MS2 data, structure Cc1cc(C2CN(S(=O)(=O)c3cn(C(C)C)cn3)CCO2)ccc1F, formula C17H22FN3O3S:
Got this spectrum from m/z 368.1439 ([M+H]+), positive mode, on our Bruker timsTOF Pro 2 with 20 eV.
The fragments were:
157.0435 (15, C6H9N2OS+), 159.0590 (19), 164.0875 (6, C10H11FN+), 173.0382 (3, C6H9N2O2S+), 174.0345 (2), 194.0980 (6, C11H13FNO+), 195.1058 (100), 216.0806 (21), 231.1293 (5), 297.1072 (22), 304.1824 (6), 368.1445 (50, C17H23FN3O3S+)
CCS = 181.9
